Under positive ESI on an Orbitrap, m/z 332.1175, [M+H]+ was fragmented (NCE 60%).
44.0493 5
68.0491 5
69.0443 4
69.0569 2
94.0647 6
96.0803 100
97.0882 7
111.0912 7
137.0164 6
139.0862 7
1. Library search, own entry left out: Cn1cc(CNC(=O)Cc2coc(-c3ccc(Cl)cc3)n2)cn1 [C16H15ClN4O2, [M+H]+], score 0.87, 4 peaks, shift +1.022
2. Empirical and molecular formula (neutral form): C15H17N5O2S
3. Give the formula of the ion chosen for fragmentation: C15H18N5O2S+
4. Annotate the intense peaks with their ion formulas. 139.0862 C7H11N2O+, 137.0164 C6H5N2S+, 111.0912 C6H11N2+, 97.0882 C6H11N+, 96.0803 C6H10N+, 94.0647 C6H8N+, 68.0491 C4H6N+, 44.0493 C2H6N+
5. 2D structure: Cc1noc(C2CCCCN2Cc2nc(-c3cccs3)no2)n1
6. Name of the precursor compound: 2-(3-METHYL-1,2,4-OXADIAZOL-5-YL)-1-{[3-(THIOPHEN-2-YL)-1,2,4-OXADIAZOL-5-YL]METHYL}PIPERIDINE
